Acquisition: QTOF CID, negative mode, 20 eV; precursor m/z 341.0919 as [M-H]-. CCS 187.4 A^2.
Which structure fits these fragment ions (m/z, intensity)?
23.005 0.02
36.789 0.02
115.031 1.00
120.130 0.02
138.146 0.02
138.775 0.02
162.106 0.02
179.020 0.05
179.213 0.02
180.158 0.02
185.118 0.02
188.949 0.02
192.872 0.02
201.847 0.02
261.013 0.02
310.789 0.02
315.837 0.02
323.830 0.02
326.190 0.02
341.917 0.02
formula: C16H15ClN6O
groups: amide; aniline nitrogen; benzene ring; aryl chloride
smiles: c1(NC(=O)c2ccc(-n3cnnn3)cc2Cl)ccccc1N(C)C
